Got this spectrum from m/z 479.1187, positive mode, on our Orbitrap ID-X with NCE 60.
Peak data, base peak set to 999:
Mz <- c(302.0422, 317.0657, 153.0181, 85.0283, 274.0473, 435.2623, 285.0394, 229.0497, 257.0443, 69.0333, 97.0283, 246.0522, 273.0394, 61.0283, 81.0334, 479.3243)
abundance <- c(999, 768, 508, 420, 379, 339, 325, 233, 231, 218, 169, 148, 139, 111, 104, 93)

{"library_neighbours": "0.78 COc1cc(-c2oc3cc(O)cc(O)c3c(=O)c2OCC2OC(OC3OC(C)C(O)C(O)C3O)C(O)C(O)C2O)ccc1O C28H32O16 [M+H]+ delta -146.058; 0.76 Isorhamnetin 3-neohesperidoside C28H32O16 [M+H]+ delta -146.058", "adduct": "[M+H]+", "neutral_mass": "478.1111", "formula": "C22H22O12", "np_class": "Shikimates and Phenylpropanoids > Flavonoids", "smiles": "COc1cc(-c2oc3cc(O)cc(O)c3c(=O)c2OC2OC(CO)C(O)C(O)C2O)ccc1O", "name": "Isorhamnetin 3-galactoside", "reported_from": "Ginkgo biloba, Brassica rapa, among others"}
